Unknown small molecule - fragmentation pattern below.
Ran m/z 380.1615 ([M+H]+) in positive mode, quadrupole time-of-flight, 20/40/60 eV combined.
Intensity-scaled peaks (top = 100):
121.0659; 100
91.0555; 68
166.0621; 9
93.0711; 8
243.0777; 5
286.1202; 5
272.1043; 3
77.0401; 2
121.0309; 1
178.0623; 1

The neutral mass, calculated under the [M+H]+ assumption, is 380.1615 - 1.0073 = 379.1542 Da.
90 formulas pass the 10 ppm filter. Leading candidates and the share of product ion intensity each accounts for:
C15H27Cl2N5O2 +0.1 ppm, 100%
C18H22FN3O5 -0.3 ppm, 100%
C14H21N9O2S +0.9 ppm, 100%
C20H26ClNO4 -2.1 ppm, 100%
C21H21N3O4 +2.7 ppm, 99%
Rather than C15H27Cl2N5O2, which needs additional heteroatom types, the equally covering C21H21N3O4 is selected (+2.7 ppm, RDBE 13).
Candidate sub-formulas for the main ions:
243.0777 C13H11N2O3+, loss of C8H11NO
166.0621 C7H8N3O2+, loss of C14H14O2
121.0659 C8H9O+, loss of C13H13N3O3
93.0711 C7H9+, loss of C14H13N3O4
91.0555 C7H7+, loss of C14H15N3O4; benzyl/tropylium
Assigned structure c1ccccc1OCCn1nc(C(=O)NCc2ccccc2OC)ccc1=O; molecular formula C21H21N3O4.
